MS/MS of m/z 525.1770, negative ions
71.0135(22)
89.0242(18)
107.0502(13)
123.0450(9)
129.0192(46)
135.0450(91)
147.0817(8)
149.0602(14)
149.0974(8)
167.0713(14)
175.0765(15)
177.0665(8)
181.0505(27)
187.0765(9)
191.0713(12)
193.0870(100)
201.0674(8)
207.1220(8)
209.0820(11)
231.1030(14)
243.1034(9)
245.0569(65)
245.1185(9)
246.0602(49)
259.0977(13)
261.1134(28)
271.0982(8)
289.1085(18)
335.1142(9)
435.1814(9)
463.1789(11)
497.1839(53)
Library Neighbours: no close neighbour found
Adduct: [M-H]-
Formula: C28H30O10
Precursor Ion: C28H29O10-
Class: Steroids and steroid derivatives
Np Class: Terpenoids; Steroids
Smiles: CC12CC3OC(=O)C1COC14OC5(C2C1=O)C(O)(CCC1C4CC2OC24CC=CC(=O)C14C)C(=O)OC35C
Name: Physalin F
Main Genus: Physalis
Instrument: Orbitrap ID-X
Collision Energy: NCE 30
